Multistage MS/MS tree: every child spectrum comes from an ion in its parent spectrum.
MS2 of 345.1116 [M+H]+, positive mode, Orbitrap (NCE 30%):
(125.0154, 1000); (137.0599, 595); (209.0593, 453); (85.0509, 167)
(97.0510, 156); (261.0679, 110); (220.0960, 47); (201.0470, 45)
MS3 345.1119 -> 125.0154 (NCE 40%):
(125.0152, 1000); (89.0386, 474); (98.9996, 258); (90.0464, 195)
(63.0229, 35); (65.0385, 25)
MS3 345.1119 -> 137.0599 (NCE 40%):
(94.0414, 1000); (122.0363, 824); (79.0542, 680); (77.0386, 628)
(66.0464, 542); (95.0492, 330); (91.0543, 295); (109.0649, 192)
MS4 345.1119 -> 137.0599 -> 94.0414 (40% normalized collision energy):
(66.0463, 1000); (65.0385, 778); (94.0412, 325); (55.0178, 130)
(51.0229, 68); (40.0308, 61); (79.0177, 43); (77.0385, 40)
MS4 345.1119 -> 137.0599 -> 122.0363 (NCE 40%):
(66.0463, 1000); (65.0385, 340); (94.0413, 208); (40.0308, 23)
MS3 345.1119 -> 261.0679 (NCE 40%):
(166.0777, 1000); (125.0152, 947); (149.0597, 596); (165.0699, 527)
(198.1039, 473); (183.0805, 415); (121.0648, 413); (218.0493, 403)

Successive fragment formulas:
C17H18ClN4O2+ -(C10H12N4O2)-> C7H6Cl+
C17H18ClN4O2+ -(C9H9ClN4)-> C8H9O2+ -(C2H3O)-> C6H6O+
C17H18ClN4O2+ -(C9H9ClN4)-> C8H9O2+ -(CH3)-> C7H6O2+
C17H18ClN4O2+ -(C2H4N4)-> C15H14ClO2+
{"formula": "C17H17ClN4O2", "smiles": "COc1cccc(CNc2ncn[nH]2)c1OCc1ccc(Cl)cc1"}
